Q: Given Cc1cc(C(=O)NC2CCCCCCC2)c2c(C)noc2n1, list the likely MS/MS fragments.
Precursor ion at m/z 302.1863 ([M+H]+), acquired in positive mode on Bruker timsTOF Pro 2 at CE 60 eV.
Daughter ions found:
	78.0340 [88]
	90.0343 [57]
	92.0500 [45]
	105.0453 [73]
	119.0612 [31]
	120.0452 [36]
	133.0402 [100]
	161.0348 [74]
Collision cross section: 180.0
